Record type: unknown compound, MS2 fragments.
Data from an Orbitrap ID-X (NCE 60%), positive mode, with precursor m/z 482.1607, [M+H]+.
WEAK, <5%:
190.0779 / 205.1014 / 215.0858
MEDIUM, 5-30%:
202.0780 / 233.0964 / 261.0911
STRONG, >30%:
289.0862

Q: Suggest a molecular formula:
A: C29H23NO6
Q: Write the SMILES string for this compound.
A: Cc1c(CC(=O)NC(Cc2ccccc2)C(=O)O)c(=O)oc2cc3occ(-c4ccccc4)c3cc12
Q: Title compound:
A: EiM07-29223
